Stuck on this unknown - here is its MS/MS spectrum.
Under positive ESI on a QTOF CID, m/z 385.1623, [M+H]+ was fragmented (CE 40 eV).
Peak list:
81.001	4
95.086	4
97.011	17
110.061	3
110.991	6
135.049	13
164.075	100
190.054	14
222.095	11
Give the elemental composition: C18H28N2O3S2. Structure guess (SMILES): CC1CN(C(=O)NCC2(c3cccs3)CCCCC2)CCS(=O)(=O)C1.
